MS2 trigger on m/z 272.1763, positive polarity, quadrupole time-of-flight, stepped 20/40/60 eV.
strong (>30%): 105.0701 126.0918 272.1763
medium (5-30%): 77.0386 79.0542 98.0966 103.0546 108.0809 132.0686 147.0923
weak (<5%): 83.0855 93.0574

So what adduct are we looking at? [M+H]+
Formula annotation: C16H21N3O
Which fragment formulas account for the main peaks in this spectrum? 147.0923 C9H11N2+; 132.0686 C8H8N2+; 105.0701 C8H9+; 103.0546 C8H7+; 98.0966 C6H12N+; 83.0855 C6H11+; 79.0542 C6H7+; 77.0386 C6H5+
Molecular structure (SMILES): Cc1ccccc1Cc1noc(C2CCNC(C)C2)n1
